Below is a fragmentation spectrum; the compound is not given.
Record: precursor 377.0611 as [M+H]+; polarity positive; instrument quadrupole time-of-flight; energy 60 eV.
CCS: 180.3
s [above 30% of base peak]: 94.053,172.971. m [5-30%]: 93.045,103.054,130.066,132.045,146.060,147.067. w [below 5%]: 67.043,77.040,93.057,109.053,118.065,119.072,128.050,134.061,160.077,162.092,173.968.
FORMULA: C16H17BrN4O2
SMILES: COc1ccc(C(NC(=O)Nc2ccncc2Br)C2CC2)cn1
NAME: 1-(3-bromopyridin-4-yl)-3-[cyclopropyl(6-methoxypyridin-3-yl)methyl]urea
